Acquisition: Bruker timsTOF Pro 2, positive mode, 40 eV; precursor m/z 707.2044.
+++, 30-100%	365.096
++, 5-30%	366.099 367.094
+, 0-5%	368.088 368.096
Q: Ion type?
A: [2M+Na]+
Q: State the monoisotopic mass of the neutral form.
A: 342.1072
Q: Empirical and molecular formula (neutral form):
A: C15H22N2O3S2
Q: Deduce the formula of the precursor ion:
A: C30H44N4NaO6S4+
